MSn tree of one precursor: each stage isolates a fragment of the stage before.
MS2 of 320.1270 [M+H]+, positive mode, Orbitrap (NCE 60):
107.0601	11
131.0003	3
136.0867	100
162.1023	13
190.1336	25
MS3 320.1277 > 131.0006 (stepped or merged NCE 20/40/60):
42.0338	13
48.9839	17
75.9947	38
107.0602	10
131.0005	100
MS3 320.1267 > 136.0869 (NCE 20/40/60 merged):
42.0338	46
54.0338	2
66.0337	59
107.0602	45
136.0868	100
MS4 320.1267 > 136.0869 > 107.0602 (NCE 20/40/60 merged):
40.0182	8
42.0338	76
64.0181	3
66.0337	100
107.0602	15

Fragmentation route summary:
C15H19ClN5O+ -(C11H15N3)-> C4H4ClN2O+
C15H19ClN5O+ -(C8H9ClN2O)-> C7H10N3+ -(CH3N)-> C6H7N2+
FORMULA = C15H18ClN5O
SMILES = Cc1cc(N2CCC(Oc3ncc(Cl)cn3)CC2)nc(C)n1
